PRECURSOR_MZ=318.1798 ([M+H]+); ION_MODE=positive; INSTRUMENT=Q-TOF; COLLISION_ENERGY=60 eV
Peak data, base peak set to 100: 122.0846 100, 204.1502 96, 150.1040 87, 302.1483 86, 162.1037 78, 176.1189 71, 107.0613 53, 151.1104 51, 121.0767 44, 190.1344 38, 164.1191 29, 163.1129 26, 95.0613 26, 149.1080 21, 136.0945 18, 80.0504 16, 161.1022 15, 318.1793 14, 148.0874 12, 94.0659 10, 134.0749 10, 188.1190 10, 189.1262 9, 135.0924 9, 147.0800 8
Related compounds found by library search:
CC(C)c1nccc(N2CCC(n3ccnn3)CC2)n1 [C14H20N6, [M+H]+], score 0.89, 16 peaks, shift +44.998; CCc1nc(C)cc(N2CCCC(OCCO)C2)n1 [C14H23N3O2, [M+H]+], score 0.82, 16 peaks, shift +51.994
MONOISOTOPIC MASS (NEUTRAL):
317.1715
Formulas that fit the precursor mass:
C11H24N7O2P (-1.2 ppm), C15H22F3N3O (+3.2 ppm), C13H27N5S2 (+5.5 ppm), C10H25F2N5O2S (+8.9 ppm); 23 CHNOPSFCl formulas within 10 ppm
Identify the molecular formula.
C15H22F3N3O
Q: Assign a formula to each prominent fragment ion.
302.1483 C14H19F3N3O+, 161.1022 C8H13F2N+, 148.0874 C8H10N3+
SMILES:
CC(C)c1nccc(N2CCC(C(C)(O)C(F)(F)F)CC2)n1
